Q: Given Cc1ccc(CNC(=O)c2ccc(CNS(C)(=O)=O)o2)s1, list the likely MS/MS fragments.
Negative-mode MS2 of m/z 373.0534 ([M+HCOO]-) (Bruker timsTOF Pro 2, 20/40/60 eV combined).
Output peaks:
327.0479 | 100 (C13H15N2O4S2-) / 220.0441 | 3 (C11H10NO2S-) / 110.0240 | 3 (C5H4NO2-) / 109.0179 | 2 (C5H3NO2-) / 93.9969 | 21 (CH4NO2S-) / 78.9870 | 16 (CH3O2S-) / 78.9727 | 2 (HNO2S-)
